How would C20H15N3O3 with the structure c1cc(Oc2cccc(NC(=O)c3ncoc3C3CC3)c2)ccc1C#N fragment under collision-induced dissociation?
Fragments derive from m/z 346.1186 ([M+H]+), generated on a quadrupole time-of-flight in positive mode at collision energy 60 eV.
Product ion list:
108.045 (1000) [C6H6NO+] 80.050 (957) [C5H6N+] 69.034 (391) 136.040 (180) [C7H6NO2+] 78.035 (150) [C5H4N+] 94.029 (147) [C5H4NO+] 140.050 (85) 81.034 (52) 117.058 (27)
